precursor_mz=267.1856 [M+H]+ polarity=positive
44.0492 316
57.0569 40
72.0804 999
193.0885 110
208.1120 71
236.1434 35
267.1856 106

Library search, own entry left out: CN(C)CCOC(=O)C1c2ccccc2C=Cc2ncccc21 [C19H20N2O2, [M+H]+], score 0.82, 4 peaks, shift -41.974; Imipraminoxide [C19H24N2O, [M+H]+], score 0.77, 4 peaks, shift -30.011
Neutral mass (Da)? 266.1783
Which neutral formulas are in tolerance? C18H22N2 (+0.1 ppm), C8H20F2N8 (+1.6 ppm), C10H26N4O2S (+2.5 ppm), C15H23FN2O (-4.2 ppm)
Formula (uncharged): C18H22N2
Rings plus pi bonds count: 9
Which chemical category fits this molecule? Organoheterocyclic compounds > Benzazepines > Dibenzazepines
Best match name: desipramine
Q: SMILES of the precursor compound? CNCCCN1c2ccccc2CCc2ccccc21
MS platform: Orbitrap ID-X
Which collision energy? merged NCE 20/30/60
